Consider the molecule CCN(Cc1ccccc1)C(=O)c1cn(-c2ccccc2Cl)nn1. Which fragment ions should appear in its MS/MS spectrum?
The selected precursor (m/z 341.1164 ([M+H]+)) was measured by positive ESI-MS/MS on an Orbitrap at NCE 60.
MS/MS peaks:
strong (>30%): 91.054 [C7H7+]
medium (5-30%): 193.088 130.065 [C9H8N+]
weak (<5%): 220.076 180.021 256.052 65.038 138.010 144.081 [C10H10N+]
